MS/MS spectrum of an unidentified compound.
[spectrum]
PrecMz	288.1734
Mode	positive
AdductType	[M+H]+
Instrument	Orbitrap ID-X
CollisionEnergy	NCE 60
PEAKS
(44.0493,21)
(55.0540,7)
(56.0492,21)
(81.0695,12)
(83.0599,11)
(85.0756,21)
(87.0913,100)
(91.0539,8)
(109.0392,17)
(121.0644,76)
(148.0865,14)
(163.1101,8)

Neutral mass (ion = [M+H]+): 288.1734 - 1.0073 = 287.1661 Da.
5 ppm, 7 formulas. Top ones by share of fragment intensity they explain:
C10H23F2N3O4 +1.6 ppm, 38%
C13H25N3O2S -2.2 ppm, 95%
C11H19F2N7 -3.1 ppm, 70%
C14H26NO3P +3.8 ppm, 46%
C21H21N -4.4 ppm, 22%
Best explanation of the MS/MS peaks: C13H25N3O2S (-2.2 ppm, RDBE 3).
Fragment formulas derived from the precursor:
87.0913 C4H11N2+, loss of C9H15NO2S
85.0756 C4H9N2+, loss of C9H17NO2S
81.0695 C6H9+, loss of C7H17N3O2S
56.0492 C3H6N+, loss of C10H20N2O2S
44.0493 C2H6N+, loss of C11H20N2O2S
Record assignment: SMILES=O=S(=O)(N1CCNCC1)N1CCCCC1C1CCC1; formula=C13H25N3O2S
